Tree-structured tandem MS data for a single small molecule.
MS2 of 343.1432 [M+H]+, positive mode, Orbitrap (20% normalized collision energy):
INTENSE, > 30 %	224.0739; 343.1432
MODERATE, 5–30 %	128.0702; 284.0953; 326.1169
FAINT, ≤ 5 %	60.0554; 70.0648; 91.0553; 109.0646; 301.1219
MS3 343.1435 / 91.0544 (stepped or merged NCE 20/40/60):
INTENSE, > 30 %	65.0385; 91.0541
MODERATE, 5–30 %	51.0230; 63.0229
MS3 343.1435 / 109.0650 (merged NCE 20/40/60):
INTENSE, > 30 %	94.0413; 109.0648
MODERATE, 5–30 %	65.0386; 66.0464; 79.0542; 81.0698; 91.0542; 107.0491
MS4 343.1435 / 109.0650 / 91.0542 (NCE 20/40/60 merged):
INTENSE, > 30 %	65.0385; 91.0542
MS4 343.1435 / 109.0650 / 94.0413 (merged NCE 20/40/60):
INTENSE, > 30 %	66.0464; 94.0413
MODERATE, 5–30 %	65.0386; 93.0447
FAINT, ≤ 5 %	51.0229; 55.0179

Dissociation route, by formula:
C14H23N4O4S+, minus C7H16N4O4S gives C7H7+
1. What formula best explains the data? C14H22N4O4S
2. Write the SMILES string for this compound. COC(=O)C(CCCN=C(N)N)NS(=O)(=O)c1ccc(C)cc1
3. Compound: Tame
